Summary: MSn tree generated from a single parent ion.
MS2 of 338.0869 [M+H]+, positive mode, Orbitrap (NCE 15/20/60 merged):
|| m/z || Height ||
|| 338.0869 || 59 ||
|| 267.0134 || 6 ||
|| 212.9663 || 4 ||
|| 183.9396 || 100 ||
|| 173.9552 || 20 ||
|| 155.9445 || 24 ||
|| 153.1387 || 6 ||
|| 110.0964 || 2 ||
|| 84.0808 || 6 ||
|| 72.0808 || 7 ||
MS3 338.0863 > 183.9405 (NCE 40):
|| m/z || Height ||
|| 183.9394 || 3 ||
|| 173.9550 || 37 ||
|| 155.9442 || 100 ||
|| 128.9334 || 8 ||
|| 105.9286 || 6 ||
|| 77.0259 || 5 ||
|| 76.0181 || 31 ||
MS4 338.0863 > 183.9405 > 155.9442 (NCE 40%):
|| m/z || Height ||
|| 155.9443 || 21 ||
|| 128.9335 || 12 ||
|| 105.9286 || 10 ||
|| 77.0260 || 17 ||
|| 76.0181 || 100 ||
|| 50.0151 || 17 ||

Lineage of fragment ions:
C15H21BrN3O+ -(C9H18N2)-> C6H3BrNO+ -(CO)-> C5H3BrN+
formula	C15H20BrN3O
class	Organoheterocyclic compounds > Pyridines and derivatives > Pyridinecarboxylic acids and derivatives
smiles	O=C(c1cncc(Br)c1)N1CCC(N2CCCC2)CC1
